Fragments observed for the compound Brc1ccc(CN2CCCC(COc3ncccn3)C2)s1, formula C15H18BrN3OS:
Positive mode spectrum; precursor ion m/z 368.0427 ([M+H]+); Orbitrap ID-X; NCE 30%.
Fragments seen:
strong (>30%): 174.9213 [C5H4BrS+] 98.0963 [C6H12N+] 272.0107 [C11H15BrNS+]
weak (<5%): 96.0807 [C6H10N+]
